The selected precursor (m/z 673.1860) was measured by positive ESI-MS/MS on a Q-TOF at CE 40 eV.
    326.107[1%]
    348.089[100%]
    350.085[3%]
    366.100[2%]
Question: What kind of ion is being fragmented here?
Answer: [2M+Na]+
Question: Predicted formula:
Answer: C15H19NO5S
Question: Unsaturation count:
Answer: 7
